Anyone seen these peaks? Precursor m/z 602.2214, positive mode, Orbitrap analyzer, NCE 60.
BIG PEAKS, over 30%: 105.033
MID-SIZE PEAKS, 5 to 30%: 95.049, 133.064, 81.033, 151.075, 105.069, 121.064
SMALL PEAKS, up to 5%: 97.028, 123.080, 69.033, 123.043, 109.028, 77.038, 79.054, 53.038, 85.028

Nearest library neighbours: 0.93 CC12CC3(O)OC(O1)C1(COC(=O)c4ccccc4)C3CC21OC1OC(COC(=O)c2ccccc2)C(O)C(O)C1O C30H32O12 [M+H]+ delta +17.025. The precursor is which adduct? [M+NH4]+. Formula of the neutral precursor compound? C30H32O12. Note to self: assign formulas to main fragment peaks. 151.075 C9H11O2+; 133.064 C9H9O+; 121.064 C8H9O+; 105.069 C8H9+; 105.033 C7H5O+; 97.028 C5H5O2+; 95.049 C6H7O+; 81.033 C5H5O+. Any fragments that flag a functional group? 105.033 = benzoyl. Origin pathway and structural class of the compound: Terpenoids / Monoterpenoids. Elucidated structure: CC12CC(O)C3CC1(OC1OC(COC(=O)c4ccccc4)C(O)C(O)C1O)C3(COC(=O)c1ccccc1)C(=O)O2. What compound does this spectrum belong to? Benzoylalbiflorin.
